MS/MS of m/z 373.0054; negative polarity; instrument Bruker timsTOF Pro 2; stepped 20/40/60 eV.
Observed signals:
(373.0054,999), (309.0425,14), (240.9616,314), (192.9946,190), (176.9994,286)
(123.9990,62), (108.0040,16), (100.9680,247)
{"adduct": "[M-H]-", "neutral_mass": "374.0119", "fragments": "240.9616 C7H4F3O2S2-; 176.9994 C7H4F3S-; 100.9680 CF3S-", "formula": "C13H9F3N4O2S2", "rdbe": "10", "smiles": "O=S(=O)(Nc1nnc2ccccn12)c1ccc(SC(F)(F)F)cc1"}
